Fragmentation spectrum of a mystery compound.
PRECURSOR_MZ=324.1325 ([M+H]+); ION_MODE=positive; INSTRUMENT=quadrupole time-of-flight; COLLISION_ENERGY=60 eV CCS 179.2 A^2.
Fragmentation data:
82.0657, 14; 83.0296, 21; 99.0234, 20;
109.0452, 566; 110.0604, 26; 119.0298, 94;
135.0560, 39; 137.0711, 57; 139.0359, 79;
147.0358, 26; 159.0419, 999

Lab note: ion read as [M+H]+, so M = 324.1325 - 1.0073 = 323.1252 Da.
Of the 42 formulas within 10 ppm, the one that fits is C16H16F3N3O (+2.1 ppm, RDBE 9).
Interpretation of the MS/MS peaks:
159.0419 C8H6F3+, loss of C8H11N3O
139.0359 C8H5F2+, loss of C8H12FN3O
137.0711 C7H9N2O+, loss of C9H8F3N
135.0560 C7H7N2O+, loss of C9H10F3N
109.0452 C7H6F+, loss of C9H11F2N3O
Fragments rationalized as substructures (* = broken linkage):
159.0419 *Cc1cccc(C(F)(F)F)c1
These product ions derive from O=c1c2c(ncn1Cc1cccc(C(F)(F)F)c1)CCNCC2, molecular formula C16H16F3N3O.
